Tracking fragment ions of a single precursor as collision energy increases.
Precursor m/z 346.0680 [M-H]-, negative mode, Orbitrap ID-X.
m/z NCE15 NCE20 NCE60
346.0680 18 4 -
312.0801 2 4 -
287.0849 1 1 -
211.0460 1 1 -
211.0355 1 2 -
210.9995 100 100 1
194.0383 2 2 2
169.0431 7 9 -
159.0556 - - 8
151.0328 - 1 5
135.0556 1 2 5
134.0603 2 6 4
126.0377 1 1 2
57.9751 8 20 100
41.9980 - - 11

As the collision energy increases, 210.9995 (C8H7N2OS2-) gives way to 57.9751 (CNS-) as the dominant ion.
FRAGMENTS	210.9995 C8H7N2OS2-; 57.9751 CNS-; 41.9980 CNO-
FORMULA	C16H17N3O2S2
NAME	4,5-dimethyl-2-({[(2-methylbenzoyl)amino]carbothioyl}amino)-3-thiophenecarboxamide
SMILES	N(C(=S)NC(=O)c1ccccc1C)c1sc(C)c(C)c1C(N)=O
